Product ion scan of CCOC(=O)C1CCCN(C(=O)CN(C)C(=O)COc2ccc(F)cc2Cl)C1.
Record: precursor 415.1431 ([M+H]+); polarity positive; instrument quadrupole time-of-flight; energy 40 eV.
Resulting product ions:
1) 230.039  33
2) 202.044  66 C9H10ClFNO+
3) 159.001  100 C7H5ClFO+
4) 158.119  61 C8H16NO2+
5) 131.007  4 C6H5ClF+
6) 125.040  5 C7H6FO+
7) 112.076  10 C6H10NO+
8) 84.082  5 C5H10N+
